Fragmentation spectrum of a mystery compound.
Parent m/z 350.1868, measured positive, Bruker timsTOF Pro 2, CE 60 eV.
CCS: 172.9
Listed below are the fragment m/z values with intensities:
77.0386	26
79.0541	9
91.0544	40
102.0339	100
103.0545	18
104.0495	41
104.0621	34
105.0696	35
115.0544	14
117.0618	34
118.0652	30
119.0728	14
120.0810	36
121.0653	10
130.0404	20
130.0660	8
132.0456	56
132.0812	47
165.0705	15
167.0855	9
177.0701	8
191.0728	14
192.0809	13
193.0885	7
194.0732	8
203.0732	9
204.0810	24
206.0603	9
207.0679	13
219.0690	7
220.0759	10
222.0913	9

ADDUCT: [M+H]+
PRECURSOR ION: C21H24N3O2+
FRAGMENTS: 132.0812 C9H10N+; 132.0456 C8H6NO+; 104.0495 C7H6N+; 102.0339 C7H4N+; 91.0544 C7H7+
FORMULA: C21H23N3O2
RDBE: 12
SMILES: N#Cc1cccc(OCC(=O)NCc2cccc(CN3CCCC3)c2)c1
